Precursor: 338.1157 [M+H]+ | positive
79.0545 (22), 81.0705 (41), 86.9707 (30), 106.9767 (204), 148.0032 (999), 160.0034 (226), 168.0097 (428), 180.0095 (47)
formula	C13H18F3N3O2S
precursor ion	C13H19F3N3O2S+
smiles	O=C(NCCc1nc(C(F)(F)F)cs1)NC1CCC(O)CC1
instrument	Bruker timsTOF Pro 2
collision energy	60 eV
ccs	175.9
